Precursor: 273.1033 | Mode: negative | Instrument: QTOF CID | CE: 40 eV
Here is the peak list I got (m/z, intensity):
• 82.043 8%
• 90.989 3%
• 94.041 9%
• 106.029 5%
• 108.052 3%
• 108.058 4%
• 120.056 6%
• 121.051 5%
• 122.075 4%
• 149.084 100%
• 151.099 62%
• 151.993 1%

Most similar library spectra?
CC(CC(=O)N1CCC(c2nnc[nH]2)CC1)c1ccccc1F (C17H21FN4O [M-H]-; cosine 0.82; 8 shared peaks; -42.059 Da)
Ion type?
[M-H]-
Monoisotopic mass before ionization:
274.1100
Formula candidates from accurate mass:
C10H15F5N2O (+0.4 ppm), C10H16ClFN6 (-1.2 ppm), C10H18N4O3S (+2.2 ppm), C9H20ClFN2O4 (+3.7 ppm), C15H15FN2O2 (-4.3 ppm); 25 CHNOPSFCl formulas within 10 ppm
What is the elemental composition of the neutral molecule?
C10H18N4O3S
Fragment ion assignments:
151.099 C7H11N4-; 149.084 C7H9N4-; 94.041 C4H4N3-
Putative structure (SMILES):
COCCS(=O)(=O)N1CCCC(c2nnc[nH]2)C1
